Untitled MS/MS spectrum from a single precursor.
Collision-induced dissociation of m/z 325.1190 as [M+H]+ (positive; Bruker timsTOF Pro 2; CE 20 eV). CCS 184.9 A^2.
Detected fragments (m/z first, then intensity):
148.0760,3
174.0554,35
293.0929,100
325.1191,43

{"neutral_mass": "324.1110", "precursor_ion": "C18H17N2O4+", "fragments": "293.0929 C17H13N2O3+, 174.0554 C10H8NO2+", "neutral_losses": "CH4O (methanol) to 293.0929", "formula": "C18H16N2O4", "rdbe": "12", "groups": "ester, amide, lactam, methoxy, benzene ring", "smiles": "COC(=O)c1cccc(NC(=O)c2ccc3c(c2)CCC(=O)N3)c1"}
